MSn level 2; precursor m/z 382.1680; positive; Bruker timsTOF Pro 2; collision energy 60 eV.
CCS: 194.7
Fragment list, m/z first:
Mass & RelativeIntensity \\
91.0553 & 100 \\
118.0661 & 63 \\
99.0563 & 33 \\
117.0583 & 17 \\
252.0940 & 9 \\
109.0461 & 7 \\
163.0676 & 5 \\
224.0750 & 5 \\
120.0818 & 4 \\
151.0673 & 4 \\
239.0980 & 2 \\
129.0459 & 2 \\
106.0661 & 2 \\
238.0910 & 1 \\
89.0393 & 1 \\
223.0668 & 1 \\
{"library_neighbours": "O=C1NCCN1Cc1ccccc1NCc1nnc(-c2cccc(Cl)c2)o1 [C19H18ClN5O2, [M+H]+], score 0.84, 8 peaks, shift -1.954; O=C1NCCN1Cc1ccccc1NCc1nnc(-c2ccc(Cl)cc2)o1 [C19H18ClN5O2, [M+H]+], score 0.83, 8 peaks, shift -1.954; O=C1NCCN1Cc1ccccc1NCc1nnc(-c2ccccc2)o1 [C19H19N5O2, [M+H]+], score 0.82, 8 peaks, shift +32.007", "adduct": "[M+H]+", "formula": "C20H20FN5O2", "fragments": "252.0940 C15H11FN3+, 163.0676 C9H8FN2+, 151.0673 C8H8FN2+, 109.0461 C7H6F+, 99.0563 C4H7N2O+", "diagnostic_ions": "109.0461 = fluorobenzyl", "groups": "aniline nitrogen; urea; benzene ring; aryl fluoride", "smiles": "N1(Cc2ccccc2NCc2nc(-c3ccc(F)c(C)c3)no2)CCNC1=O"}
